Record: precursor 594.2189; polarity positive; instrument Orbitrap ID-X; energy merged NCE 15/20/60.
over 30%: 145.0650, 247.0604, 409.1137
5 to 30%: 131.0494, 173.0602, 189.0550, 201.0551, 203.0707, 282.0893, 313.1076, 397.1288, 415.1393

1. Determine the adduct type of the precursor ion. [M+NH4]+
2. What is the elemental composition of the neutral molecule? C28H32O13
3. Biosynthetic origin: Shikimates and Phenylpropanoids; Lignans
4. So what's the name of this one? (-)-beta-Peltatin-5-o-beta-D-glucopyranoside
5. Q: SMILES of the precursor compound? C12C(=O)OCC1Cc1c(cc3c(c1OC1OC(CO)C(O)C(O)C1O)OCO3)C2c1cc(OC)c(OC)c(OC)c1
